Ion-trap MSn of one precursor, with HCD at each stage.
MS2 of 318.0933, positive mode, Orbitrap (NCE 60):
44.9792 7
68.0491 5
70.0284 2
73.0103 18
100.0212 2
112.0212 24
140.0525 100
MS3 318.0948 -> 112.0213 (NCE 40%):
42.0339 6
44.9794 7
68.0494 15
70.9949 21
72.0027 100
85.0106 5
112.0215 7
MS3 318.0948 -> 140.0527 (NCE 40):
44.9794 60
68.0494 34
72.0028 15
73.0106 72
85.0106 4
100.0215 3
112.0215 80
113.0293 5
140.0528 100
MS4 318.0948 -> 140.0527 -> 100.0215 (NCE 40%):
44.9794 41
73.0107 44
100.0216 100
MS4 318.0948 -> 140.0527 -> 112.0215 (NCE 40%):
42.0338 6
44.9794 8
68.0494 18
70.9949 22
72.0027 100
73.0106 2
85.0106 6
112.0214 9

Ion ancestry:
C12H20N3O3S2+ -(C7H14N2O3S)-> C5H6NS+
C12H20N3O3S2+ -(C5H10N2O3S)-> C7H10NS+ -(C3H4)-> C4H6NS+
C12H20N3O3S2+ -(C5H10N2O3S)-> C7H10NS+ -(C2H4)-> C5H6NS+
{"adduct": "[M+H]+", "formula": "C12H19N3O3S2", "smiles": "CCC(NC(=O)N1CCS(=O)(=O)CC1)c1nc(C)cs1", "name": "N-[1-(4-methyl-1,3-thiazol-2-yl)propyl]-1,1-dioxo-1lambda6-thiomorpholine-4-carboxamide"}
